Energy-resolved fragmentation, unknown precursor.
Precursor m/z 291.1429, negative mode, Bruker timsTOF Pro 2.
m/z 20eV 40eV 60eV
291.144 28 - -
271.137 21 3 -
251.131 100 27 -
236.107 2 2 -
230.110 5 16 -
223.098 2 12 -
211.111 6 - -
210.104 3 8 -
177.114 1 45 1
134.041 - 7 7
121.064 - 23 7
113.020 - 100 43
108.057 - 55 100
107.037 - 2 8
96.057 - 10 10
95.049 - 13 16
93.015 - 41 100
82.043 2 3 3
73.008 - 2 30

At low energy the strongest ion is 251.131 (C15H15N4-), but at high energy 93.015 (C6H2F-) outgrows it.
Which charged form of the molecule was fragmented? [M-H]-. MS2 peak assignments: 271.137 C15H16FN4-, 251.131 C15H15N4-, 230.110 C13H13FN3-, 223.098 C13H11N4-, 177.114 C9H13N4-, 121.064 C6H7N3-, 113.020 C6H3F2-, 108.057 C5H6N3-. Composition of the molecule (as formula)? C15H18F2N4. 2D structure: Cc1nc(C2CCCCN2Cc2cccc(F)c2F)n[nH]1. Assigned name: 1-[(2,3-difluorophenyl)methyl]-2-(5-methyl-1H-1,2,4-triazol-3-yl)piperidine.
